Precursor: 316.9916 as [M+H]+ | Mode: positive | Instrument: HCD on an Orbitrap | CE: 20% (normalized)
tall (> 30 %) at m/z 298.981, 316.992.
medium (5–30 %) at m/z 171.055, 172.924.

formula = C14H9BrN2O2
precursor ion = C14H10BrN2O2+
fragments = 298.981 C14H8BrN2O+; 172.924 C5H2BrO2+; 171.055 C10H7N2O+
neutral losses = H2O (water) to 298.981
smiles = O=C(Nc1cccc2cccnc12)c1ccc(Br)o1
name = 5-bromo-N-(quinolin-8-yl)furan-2-carboxamide
